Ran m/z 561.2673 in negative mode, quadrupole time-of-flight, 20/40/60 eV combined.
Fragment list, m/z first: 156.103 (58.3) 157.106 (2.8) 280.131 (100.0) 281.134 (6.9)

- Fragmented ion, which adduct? [2M-H]-
- Chemical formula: C13H19N3O4
- What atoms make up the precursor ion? C26H37N6O8-
- Annotated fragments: 280.131 C13H18N3O4-, 156.103 C8H14NO2-
- Write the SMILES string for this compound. O=C(O)Cn1ccc(NC(=O)CCC2CCOCC2)n1
- Which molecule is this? 2-{3-[3-(oxan-4-yl)propanamido]-1H-pyrazol-1-yl}acetic acid
